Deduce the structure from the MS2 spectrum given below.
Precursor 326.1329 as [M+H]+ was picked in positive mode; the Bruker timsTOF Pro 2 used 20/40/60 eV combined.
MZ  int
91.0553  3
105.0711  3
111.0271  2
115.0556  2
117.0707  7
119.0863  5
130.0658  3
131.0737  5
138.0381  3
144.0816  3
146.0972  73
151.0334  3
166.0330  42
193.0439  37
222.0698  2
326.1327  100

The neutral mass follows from [M+H]+ as 326.1329 - 1.0073 = 325.1256 Da.
Searched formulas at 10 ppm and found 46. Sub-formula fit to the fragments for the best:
C15H20FN3O2S -1.2 ppm, 95%
C18H19N3OS +2.3 ppm, 95%
C10H15N9O4 +2.8 ppm, 92%
C8H17F2N9OS +3.5 ppm, 96%
C15H23N3OS2 -8.1 ppm, 95%
Equal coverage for C18H19N3OS and C8H17F2N9OS in the MS/MS; the formula we report is C18H19N3OS (+2.3 ppm, RDBE 11).
Subformula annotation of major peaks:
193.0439 C9H9N2OS+, loss of C9H11N
146.0972 C10H12N+, loss of C8H8N2OS
131.0737 C9H9N+, loss of C9H11N2OS
119.0863 C9H11+, loss of C9H9N3OS
117.0707 C9H9+, loss of C9H11N3OS
Pretty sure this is 5,6-dimethyl-2-[(1,2,3,4-tetrahydroisoquinolin-2-yl)methyl]-3H,4H-thieno[2,3-d]pyrimidin-4-one, C18H19N3OS, SMILES Cc1sc2nc(CN3CCc4ccccc4C3)[nH]c(=O)c2c1C.
